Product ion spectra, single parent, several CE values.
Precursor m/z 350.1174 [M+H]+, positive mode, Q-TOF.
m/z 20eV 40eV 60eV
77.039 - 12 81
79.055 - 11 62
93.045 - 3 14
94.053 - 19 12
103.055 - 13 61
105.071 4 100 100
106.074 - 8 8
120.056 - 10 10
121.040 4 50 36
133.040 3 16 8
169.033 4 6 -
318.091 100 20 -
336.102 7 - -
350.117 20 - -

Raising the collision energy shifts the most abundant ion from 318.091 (C15H16N3O3S+) to 105.071 (C8H9+).
{"fragments": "318.091 C15H16N3O3S+, 133.040 C7H5N2O+, 121.040 C6H5N2O+, 120.056 C6H6N3+, 105.071 C8H9+, 103.055 C8H7+, 94.053 C5H6N2+, 93.045 C5H5N2+", "formula": "C16H19N3O4S", "smiles": "CCc1ccccc1S(=O)(=O)N1CC(c2cc(C(=O)OC)[nH]n2)C1"}
